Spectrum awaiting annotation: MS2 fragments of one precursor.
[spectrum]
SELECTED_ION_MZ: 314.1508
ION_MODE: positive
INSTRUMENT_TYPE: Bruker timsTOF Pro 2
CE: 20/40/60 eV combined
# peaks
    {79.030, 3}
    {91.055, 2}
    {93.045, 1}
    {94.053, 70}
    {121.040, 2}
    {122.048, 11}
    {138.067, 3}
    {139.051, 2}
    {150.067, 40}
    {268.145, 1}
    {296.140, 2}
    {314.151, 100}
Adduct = [M+H]+
Formula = C17H19N3O3
Rdbe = 10
Groups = carboxylic acid, amide, benzene ring
Smiles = CCC(CNC(=O)c1cnnc(C)c1)(C(=O)O)c1ccccc1
